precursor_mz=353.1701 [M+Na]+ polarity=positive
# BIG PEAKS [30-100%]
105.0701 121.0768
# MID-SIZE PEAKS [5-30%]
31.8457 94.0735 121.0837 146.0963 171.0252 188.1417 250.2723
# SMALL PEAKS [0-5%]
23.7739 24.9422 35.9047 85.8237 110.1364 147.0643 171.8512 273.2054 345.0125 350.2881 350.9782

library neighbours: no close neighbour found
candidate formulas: C16H22N6O2 (+1.4 ppm), C12H27FN2O7 (+2.0 ppm), C13H28F2N2O3S (+6.1 ppm); 36 CHNOPSFCl formulas within 10 ppm
formula: C16H22N6O2
fragments: 147.0643 C5H8N4Na+, 121.0768 C7H9N2+
rdbe: 9
smiles: COC1CC(c2nc(C)n[nH]2)N(C(=O)c2cnn3c2CCCC3)C1
instrument: Bruker timsTOF Pro 2
collision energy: 40 eV
ccs: 207.1
